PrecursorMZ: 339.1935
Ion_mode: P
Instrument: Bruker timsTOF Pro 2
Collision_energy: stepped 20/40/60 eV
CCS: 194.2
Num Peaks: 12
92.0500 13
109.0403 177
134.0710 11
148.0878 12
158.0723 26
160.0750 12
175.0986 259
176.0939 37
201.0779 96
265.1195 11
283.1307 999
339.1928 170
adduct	[M+H]+
precursor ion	C18H23N6O+
fragments	283.1307 C14H15N6O+; 175.0986 C9H11N4+; 109.0403 C5H5N2O+
neutral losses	C4H8 (butene) to 283.1307
formula	C18H22N6O
rdbe	11
groups	amide, benzene ring, pyrazole
smiles	Cc1c(C(=O)Nc2cccc(-c3nncn3C)c2)cnn1C(C)(C)C
